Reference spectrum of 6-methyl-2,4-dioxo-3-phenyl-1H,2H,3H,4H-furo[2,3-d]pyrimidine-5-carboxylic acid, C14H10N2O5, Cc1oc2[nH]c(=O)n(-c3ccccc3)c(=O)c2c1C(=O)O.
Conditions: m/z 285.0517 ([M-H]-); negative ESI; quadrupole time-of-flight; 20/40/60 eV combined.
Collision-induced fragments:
79.0186 48
94.0300 58
120.0333 93
154.0665 592
197.0728 138
198.0560 47
241.0624 999
285.0524 936
Ion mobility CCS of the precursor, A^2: 160.3
